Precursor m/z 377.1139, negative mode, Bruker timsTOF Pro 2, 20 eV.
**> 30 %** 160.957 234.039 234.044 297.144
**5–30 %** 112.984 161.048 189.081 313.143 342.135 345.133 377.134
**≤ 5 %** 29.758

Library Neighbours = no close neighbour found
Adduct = [M+HCOO]-
Formula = C15H17ClN6O
Rdbe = 10
Smiles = Cn1cnnc1CC1(O)CCCN(c2ncc(C#N)cc2Cl)C1
